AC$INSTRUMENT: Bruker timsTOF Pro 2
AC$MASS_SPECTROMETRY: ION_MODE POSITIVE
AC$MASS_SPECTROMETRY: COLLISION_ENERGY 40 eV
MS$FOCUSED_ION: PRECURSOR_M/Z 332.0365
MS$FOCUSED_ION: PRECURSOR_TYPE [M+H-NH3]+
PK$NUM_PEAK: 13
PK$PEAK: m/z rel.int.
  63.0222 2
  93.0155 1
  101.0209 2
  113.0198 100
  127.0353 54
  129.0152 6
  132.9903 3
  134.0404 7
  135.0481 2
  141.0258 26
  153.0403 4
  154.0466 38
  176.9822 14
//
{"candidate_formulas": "C14H12F4N2O2S (+0.6 ppm), C11H19ClF2N2O2S2 (+3.8 ppm), C22H8N2O3 (+6.6 ppm), C15H11F2N4O2P (-8.6 ppm); 133 CHNOPSFCl formulas within 10 ppm", "formula": "C14H12F4N2O2S", "fragments": "154.0466 C8H6F2N+, 127.0353 C7H5F2+, 113.0198 C6H3F2+", "smiles": "NC(CNS(=O)(=O)c1cccc(F)c1F)c1ccc(F)cc1F", "name": "N-[2-amino-2-(2,4-difluorophenyl)ethyl]-2,3-difluorobenzene-1-sulfonamide"}
